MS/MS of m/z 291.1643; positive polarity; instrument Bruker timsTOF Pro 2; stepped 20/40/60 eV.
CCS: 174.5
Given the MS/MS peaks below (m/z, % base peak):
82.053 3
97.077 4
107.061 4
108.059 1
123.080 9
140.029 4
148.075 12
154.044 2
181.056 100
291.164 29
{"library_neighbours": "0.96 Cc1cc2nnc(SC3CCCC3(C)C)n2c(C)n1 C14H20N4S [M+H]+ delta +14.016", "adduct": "[M+H]+", "formula": "C15H22N4S", "groups": "thioether, pyrimidine", "smiles": "Cc1cc2nnc(SC3CCC(C)(C)CC3)n2c(C)n1", "name": "3-[(4,4-dimethylcyclohexyl)sulfanyl]-5,7-dimethyl-[1,2,4]triazolo[4,3-c]pyrimidine"}
